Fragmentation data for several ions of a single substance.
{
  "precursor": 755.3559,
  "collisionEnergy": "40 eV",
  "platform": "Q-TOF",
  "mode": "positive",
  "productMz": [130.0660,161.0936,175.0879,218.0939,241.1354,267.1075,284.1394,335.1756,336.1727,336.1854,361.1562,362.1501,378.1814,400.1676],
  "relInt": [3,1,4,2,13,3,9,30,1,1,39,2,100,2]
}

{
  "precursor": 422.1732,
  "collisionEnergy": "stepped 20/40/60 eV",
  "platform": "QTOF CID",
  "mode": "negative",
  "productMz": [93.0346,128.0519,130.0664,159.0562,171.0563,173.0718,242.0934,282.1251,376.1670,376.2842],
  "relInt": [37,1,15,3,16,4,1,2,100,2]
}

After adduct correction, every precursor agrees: 377.1743 from 755.3559 as [2M+H]+; 377.1750 from 422.1732 as [M+HCOO]-.
- Anyone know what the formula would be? C22H23N3O3
- Fragment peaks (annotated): from the [2M+H]+ precursor, 378.1814 C22H24N3O3+; 361.1562 C22H21N2O3+; 335.1756 C21H23N2O2+; 284.1394 C16H18N3O2+; 241.1354 C15H17N2O+
- Inferred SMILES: NC(=O)c1cn(CC(=O)NC2CC(COc3ccccc3)C2)c2ccccc12
